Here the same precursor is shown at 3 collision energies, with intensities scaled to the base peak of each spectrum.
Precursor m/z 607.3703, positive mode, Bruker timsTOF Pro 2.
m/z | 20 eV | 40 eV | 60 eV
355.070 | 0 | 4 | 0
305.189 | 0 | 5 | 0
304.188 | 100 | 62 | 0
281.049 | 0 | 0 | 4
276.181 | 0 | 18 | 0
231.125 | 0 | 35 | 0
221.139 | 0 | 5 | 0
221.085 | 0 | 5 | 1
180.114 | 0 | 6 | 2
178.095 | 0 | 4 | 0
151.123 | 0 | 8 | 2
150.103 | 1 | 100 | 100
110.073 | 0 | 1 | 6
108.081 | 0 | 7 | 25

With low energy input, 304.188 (C14H22N7O+) is the prominent product ion; with high energy input, 150.103 (C8H12N3+) is.
Q: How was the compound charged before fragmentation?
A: [2M+H]+
Q: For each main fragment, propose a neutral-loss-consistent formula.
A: 304.188 C14H22N7O+; 150.103 C8H12N3+
Q: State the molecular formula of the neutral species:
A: C14H21N7O
Q: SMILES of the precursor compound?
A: CCNCc1cn(C2CCCN(c3cnn(C)c3)C2=O)nn1
